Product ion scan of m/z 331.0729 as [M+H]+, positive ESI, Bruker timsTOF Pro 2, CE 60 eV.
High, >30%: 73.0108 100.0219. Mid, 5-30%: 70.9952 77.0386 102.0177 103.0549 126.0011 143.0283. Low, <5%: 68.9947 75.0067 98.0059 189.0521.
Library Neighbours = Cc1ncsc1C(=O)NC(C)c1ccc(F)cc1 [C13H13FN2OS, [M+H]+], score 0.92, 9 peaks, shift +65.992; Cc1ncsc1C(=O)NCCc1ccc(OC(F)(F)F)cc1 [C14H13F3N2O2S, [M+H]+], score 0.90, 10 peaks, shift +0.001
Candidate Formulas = C17H15FN2S2 (-1.3 ppm), C14H13F3N2O2S (+1.9 ppm), C12H10N8O2S (+2.7 ppm), C8H16ClFN6O3S (-6.3 ppm), C9H14N8O2S2 (-7.5 ppm); 99 CHNOPSFCl formulas within 10 ppm
Formula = C14H13F3N2O2S
Diagnostic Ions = 77.0386 = phenyl
Smiles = Cc1ncsc1C(=O)NC(C)c1ccc(OC(F)(F)F)cc1
